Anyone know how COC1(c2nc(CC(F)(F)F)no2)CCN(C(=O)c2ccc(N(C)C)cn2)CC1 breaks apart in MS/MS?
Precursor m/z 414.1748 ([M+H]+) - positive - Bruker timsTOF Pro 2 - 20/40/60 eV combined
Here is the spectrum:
149.0714 100
121.0765 92
414.1758 54
106.0529 9
94.0655 7
93.0559 5
92.0498 3
79.0420 3
81.0576 3
80.0496 3
95.0630 2
Collision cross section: 194.7
